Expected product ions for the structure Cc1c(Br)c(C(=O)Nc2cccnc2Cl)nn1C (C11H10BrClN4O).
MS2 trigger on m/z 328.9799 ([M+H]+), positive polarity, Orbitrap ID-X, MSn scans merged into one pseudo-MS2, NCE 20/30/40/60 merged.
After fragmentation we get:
| m/z | rel. int. | ion |
|---|---|---|
| 56.0494 | 4 |  |
| 155.0003 | 3 | C6H4ClN2O+ |
| 185.0821 | 4 | C10H9N4+ |
| 186.0661 | 4 |  |
| 186.0899 | 14 | C10H10N4+ |
| 199.9817 | 10 | C6H7BrN3+ |
| 200.9657 | 7 | C6H6BrN2O+ |
| 213.0771 | 14 | C11H9N4O+ |
| 214.0849 | 38 | C11H10N4O+ |
| 293.0034 | 100 | C11H10BrN4O+ |
| 328.9801 | 24 | C11H11BrClN4O+ |
